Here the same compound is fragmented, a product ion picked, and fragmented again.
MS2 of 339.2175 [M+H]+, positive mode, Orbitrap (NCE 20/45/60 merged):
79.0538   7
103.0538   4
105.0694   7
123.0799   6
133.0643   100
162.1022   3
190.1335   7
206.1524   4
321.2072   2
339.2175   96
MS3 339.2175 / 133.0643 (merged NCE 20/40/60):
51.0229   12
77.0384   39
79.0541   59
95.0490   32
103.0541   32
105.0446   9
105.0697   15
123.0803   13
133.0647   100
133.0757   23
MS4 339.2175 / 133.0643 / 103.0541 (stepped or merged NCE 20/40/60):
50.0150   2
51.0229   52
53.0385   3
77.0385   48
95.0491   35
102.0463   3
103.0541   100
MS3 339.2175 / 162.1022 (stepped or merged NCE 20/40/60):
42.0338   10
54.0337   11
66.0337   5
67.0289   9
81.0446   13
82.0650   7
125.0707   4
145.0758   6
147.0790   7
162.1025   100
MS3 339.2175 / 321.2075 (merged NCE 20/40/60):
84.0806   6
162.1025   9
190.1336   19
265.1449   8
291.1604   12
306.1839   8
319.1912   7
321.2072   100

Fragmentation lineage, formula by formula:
C20H27N4O+, minus C11H18N4 gives C9H9O+, minus CH2O gives C8H7+
C20H27N4O+, minus C11H15NO gives C9H12N3+
C20H27N4O+, minus H2O gives C20H25N4+
- Chemical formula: C20H26N4O
- SMILES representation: CCc1ccc(C(=O)NCc2cc(C)nc(N3CCCCC3)n2)cc1
